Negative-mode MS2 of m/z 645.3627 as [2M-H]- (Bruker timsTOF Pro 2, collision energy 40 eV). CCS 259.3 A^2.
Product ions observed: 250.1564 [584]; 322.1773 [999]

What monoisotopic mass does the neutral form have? 323.1845. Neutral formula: C16H25N3O4. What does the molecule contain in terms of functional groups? carboxylic acid; amide; pyrazole. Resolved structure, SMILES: CC(C)c1cc(C(=O)N(CCC(=O)O)C2CCOCC2)nn1C.
